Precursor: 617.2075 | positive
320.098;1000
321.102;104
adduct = [2M+Na]+
neutral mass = 297.1089
formula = C14H14F3N3O
fragments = 320.098 C14H14F3N3NaO+
instrument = Bruker timsTOF Pro 2
collision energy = 40 eV
ccs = 237.8
